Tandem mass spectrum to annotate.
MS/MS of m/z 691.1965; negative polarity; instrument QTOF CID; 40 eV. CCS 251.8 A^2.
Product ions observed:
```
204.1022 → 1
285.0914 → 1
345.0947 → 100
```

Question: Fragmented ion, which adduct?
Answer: [2M-H]-
Question: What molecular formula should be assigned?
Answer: C14H22N2O4S2
Question: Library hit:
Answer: 4-(2,2-diethylthiomorpholine-4-carbonyl)-5-methylfuran-2-sulfonamide
Question: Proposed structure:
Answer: CCC1(CC)CN(C(=O)c2cc(S(N)(=O)=O)oc2C)CCS1
